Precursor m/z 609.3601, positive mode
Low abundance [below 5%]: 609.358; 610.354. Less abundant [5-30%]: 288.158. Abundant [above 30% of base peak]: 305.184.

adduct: [2M+H]+
formula: C15H23F3N2O
instrument: Bruker timsTOF Pro 2
collision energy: 20 eV
ccs: 242.9
